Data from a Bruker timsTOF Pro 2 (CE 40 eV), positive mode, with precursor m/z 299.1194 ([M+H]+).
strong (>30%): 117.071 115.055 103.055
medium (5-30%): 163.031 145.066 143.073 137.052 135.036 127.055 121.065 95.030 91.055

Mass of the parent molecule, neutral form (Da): 298.1118. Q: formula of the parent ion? C17H16FN2O2+. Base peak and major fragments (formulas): 163.031 C8H4FN2O+, 137.052 C7H6FN2+, 121.065 C8H9O+, 95.030 C6H4F+, 91.055 C7H7+. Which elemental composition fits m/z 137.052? C7H6FN2+. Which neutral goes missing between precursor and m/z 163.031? C9H12O. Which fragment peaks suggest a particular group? 91.055 = benzyl/tropylium. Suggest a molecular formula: C17H15FN2O2. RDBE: 11. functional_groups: alcohol; benzene ring; aryl fluoride. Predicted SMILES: OC(Cc1ccccc1)Cc1nc(-c2ccc(F)cc2)no1.
